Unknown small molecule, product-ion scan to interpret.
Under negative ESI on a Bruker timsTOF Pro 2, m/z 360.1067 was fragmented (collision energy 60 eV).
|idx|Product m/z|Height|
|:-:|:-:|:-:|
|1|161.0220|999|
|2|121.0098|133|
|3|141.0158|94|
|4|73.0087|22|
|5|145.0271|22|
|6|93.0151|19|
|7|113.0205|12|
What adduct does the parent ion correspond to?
[M-H]-
Formula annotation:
C16H18F3NO5
Name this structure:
2-[N-(oxan-4-yl)-2-[3-(trifluoromethyl)phenoxy]acetamido]acetic acid
Please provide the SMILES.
O=C(O)CN(C(=O)COc1cccc(C(F)(F)F)c1)C1CCOCC1
